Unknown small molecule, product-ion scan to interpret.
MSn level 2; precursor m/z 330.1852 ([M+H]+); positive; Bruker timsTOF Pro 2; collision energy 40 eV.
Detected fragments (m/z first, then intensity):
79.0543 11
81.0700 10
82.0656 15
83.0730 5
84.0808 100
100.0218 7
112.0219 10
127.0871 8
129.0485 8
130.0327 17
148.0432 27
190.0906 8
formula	C15H27N3O3S
smiles	C#CC(NC(=O)NC1CCN(S(=O)(=O)C(C)C)CC1)C(C)C
